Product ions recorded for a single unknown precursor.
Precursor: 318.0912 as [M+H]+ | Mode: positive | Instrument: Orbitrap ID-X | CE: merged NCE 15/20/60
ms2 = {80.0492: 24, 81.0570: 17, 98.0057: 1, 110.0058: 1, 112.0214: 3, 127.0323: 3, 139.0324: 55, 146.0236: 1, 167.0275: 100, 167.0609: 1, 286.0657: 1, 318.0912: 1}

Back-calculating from [M+H]+, 318.0912 - 1.0073 yields a neutral mass of 317.0839 Da.
Accurate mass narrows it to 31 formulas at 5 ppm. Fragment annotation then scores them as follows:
C15H15N3O3S +1.6 ppm, 100%
C12H16FN3O4S -2.0 ppm, 100%
C14H17ClFNO4 +2.9 ppm, 97%
C10H16ClN7OS +4.3 ppm, 99%
C9H16N7O2PS +4.9 ppm, 100%
Fragment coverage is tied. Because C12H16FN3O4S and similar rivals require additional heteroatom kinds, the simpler C15H15N3O3S is chosen (+1.6 ppm; RDBE 10).
Assign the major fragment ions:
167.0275 C7H7N2OS+, loss of C8H9NO2
139.0324 C6H7N2S+, loss of C9H9NO3
Explained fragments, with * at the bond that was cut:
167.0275 *C(=O)CSc1nccc(C)n1
139.0324 *CSc1nccc(C)n1
ID: COC(=O)c1ccccc1NC(=O)CSc1nccc(C)n1  FORMULA: C15H15N3O3S
